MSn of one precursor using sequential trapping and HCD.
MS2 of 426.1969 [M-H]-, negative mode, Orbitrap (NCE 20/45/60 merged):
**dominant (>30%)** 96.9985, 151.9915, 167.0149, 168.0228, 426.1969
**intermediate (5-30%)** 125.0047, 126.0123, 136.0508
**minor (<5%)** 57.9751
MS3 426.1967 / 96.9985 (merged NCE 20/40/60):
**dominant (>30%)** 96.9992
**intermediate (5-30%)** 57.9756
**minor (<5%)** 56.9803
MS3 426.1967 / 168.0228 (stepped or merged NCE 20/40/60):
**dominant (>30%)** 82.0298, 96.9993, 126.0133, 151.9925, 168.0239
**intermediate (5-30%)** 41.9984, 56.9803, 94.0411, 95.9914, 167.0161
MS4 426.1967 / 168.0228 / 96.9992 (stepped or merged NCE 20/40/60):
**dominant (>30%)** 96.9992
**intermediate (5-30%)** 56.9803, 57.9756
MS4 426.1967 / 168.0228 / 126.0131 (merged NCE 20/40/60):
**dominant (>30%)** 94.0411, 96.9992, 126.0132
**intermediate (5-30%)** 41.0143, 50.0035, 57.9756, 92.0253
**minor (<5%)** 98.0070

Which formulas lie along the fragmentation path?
C22H28N5O2S-, minus C18H25N4O2 gives C4H3NS-
C22H28N5O2S-, minus C16H22N2O gives C6H6N3OS-, minus C2H3N2O gives C4H3NS-
C22H28N5O2S-, minus C16H22N2O gives C6H6N3OS-, minus C2H2O gives C4H4N3S-
Formula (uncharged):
C22H29N5O2S
Assigned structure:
c1(CCN2CCN(C(=O)CCCSc3ccc(NC(C)=O)nn3)CC2)ccccc1
